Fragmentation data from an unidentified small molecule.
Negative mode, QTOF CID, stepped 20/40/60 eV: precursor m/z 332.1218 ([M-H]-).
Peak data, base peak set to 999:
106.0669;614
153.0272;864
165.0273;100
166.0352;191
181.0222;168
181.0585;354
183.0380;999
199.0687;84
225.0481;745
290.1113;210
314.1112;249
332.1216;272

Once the [M-H]- adduct is accounted for, M = 332.1218 + 1.0073 = 333.1291 Da.
Taking C17H17F2N3O2 from the 54 candidates at 10 ppm (+0.6 ppm error, RDBE 10).
MS2 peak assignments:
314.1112 C17H14F2N3O-, loss of water (H2O)
225.0481 C10H7F2N2O2-, loss of C7H9N
183.0380 C8H5F2N2O-, loss of C9H11NO
181.0585 C9H7F2N2-, loss of C8H9NO2
153.0272 C7H3F2N2-, loss of C10H13NO2
Formula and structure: C17H17F2N3O2; CC(=O)Nc1cc(F)c(F)cc1NCC(=O)Nc1ccc(C)cc1
